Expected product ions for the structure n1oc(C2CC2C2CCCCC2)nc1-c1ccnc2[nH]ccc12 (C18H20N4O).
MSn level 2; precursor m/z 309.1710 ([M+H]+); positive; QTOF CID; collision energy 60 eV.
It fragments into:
abundant (over 30%) | 144.0561, 160.0511
less abundant (5 to 30%) | 90.0347, 105.0455 [C6H5N2+], 106.0429, 117.0454 [C7H5N2+], 118.0526 [C7H6N2+], 143.0483, 158.0593 [C10H8NO+], 159.0664 [C8H7N4+]
low abundance (up to 5%) | 78.0346, 91.0422, 131.0488, 132.0559, 133.0400 [C7H5N2O+], 159.0436, 197.0830 [C11H9N4+]
CCS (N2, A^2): 187.5
